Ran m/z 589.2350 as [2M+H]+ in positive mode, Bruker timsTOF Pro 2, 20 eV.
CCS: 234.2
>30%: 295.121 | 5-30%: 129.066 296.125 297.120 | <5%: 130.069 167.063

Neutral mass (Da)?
294.1135
Identify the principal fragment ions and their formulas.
295.121 C15H20ClN2O2+; 129.066 C5H9N2O2+
Propose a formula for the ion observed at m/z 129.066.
C5H9N2O2+
Best-fit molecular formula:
C15H19ClN2O2
Which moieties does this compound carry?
amide, lactam, benzene ring, aryl chloride
Putative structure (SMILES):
CC(C)C(NC(=O)C1CNC(=O)C1)c1ccccc1Cl
Molecule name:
N-[1-(2-chlorophenyl)-2-methylpropyl]-5-oxopyrrolidine-3-carboxamide
